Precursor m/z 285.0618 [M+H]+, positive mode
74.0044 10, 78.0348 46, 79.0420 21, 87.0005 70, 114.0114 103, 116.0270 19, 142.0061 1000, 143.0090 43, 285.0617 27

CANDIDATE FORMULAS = C11H16ClF2O2P (+0.3 ppm), C10H12ClF3N2O2 (+2.1 ppm), C14H9FN4S (+4.7 ppm), C9H15F2N2O2PS (-5.2 ppm), C9H4N10O2 (+9.3 ppm); 44 CHNOPSFCl formulas within 10 ppm
FORMULA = C10H12ClF3N2O2
SMILES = Clc1cc(C(=O)NCC(C)(O)C(F)(F)F)n(C)c1
INSTRUMENT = Bruker timsTOF Pro 2
COLLISION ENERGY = 20/40/60 eV combined
CCS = 155.7
